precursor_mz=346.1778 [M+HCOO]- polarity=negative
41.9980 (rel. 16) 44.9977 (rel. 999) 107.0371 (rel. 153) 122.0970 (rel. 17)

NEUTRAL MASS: 301.1790
FORMULA: C17H23N3O2
SMILES: COc1ccc(NC(=O)NCC#CCN2CCCCC2)cc1
INSTRUMENT: Orbitrap ID-X
COLLISION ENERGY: NCE 60%
